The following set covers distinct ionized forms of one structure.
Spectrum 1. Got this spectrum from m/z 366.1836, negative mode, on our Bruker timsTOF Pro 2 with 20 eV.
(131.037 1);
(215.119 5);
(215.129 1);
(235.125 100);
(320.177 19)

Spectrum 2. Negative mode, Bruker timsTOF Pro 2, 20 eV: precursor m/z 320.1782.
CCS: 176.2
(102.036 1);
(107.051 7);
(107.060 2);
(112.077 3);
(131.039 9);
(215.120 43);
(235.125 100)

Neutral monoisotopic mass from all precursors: 321.1854 from 366.1836 as [M+HCOO]-; 321.1855 from 320.1782 as [M-H]-.
Q: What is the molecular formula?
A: C17H24FN3O2
Q: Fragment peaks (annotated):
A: from the [M-H]- precursor, 235.125 C13H16FN2O-; 107.051 C7H7O-
Q: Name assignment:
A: N3-[(2-fluorophenyl)methyl]-N1-(propan-2-yl)piperidine-1,3-dicarboxamide
Q: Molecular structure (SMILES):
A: CC(C)NC(=O)N1CCCC(C(=O)NCc2ccccc2F)C1
